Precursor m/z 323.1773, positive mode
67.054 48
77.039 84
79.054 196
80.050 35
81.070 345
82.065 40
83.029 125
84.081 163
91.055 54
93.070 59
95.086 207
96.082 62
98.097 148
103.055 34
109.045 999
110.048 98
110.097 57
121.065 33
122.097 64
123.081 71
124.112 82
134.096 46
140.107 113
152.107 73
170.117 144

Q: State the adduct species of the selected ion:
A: [M+H]+
Q: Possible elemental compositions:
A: C17H23FN2O3 (+2.3 ppm), C20H22N2O2 (+5.9 ppm), C12H23F5N2O2 (+6.4 ppm); 29 CHNOPSFCl formulas within 10 ppm
Q: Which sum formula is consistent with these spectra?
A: C17H23FN2O3
Q: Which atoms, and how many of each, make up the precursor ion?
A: C17H24FN2O3+
Q: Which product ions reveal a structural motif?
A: 109.045 = fluorobenzyl; 84.081 = tetrahydropyridinium (piperidine type); 77.039 = phenyl
Q: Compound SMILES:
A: O=C(O)CCC1CCCCN1CC(=O)NCc1ccc(F)cc1
Q: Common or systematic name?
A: 3-[1-({[(4-fluorophenyl)methyl]carbamoyl}methyl)piperidin-2-yl]propanoic acid
Q: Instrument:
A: Bruker timsTOF Pro 2
Q: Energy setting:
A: 60 eV
Q: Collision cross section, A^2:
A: 177.7
